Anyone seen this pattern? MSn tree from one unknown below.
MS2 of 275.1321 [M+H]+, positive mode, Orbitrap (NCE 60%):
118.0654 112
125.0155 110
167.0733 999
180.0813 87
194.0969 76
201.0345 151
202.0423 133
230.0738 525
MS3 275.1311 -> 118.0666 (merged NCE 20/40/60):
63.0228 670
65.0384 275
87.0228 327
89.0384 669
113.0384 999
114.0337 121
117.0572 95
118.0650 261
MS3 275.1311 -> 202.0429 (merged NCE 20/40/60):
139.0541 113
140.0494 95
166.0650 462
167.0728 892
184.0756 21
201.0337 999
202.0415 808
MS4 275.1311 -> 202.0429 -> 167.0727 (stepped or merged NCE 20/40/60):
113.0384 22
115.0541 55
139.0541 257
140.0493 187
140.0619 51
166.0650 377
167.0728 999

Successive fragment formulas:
C16H20ClN2+ -(C4H11N)-> C12H9ClN+ -(Cl)-> C12H9N+
Formula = C16H19ClN2
Smiles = CN(C)CCC(c1ccc(Cl)cc1)c1ccccn1
Name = Dexchlorpheniramine
